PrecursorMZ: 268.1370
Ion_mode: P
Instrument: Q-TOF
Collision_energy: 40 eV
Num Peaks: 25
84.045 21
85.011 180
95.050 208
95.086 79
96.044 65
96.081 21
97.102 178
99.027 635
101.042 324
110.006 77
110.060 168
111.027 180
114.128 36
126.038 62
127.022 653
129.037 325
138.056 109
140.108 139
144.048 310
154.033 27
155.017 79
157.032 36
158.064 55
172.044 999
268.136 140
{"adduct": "[M+H]+", "formula": "C14H21NO2S", "groups": "imide, thioether", "smiles": "O=C1CC2(CCSC2)C(=O)N1CCC1CCCC1"}
